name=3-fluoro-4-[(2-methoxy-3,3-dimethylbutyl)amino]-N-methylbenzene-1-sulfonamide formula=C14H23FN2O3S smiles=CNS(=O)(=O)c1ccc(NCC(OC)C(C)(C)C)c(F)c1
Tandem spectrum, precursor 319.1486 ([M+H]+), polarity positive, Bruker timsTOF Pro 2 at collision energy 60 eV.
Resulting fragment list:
intense, >30%	123.0482
moderate, 5-30%	76.0306 [C6H4+] / 122.0403 [C7H5FN+] / 140.0514 / 217.0446 [C8H10FN2O2S+]
faint, <5%	75.0227 [C6H3+] / 95.0293 [C6H4F+] / 96.0366 [C6H5F+]
Ion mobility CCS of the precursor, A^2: 178.2
